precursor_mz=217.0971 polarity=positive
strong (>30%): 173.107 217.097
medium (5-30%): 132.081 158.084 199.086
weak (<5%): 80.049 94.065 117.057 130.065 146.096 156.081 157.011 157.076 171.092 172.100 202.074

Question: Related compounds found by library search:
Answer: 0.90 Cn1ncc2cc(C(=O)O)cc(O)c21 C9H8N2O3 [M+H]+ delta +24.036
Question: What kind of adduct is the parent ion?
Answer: [M+H]+
Question: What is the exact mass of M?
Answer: 216.0899
Question: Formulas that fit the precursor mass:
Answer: C12H12N2O2 (-0.3 ppm), C9H16ClF3 (+2.6 ppm), C7H13ClN6 (+3.7 ppm), C7H15F3N2S (-4.5 ppm)
Question: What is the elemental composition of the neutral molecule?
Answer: C12H12N2O2
Question: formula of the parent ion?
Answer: C12H13N2O2+
Question: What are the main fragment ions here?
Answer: 199.086 C12H11N2O+, 173.107 C11H13N2+, 171.092 C11H11N2+, 158.084 C10H10N2+
Question: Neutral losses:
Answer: H2O (water) to 199.086, CO2 (carbon dioxide) to 173.107, CH2O2 (formic acid (or H2O + CO)) to 171.092
Question: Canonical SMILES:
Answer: Cc1cc(C(=O)O)c(C)n1-c1cccnc1
Question: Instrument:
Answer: Orbitrap ID-X
Question: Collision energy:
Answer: NCE 30
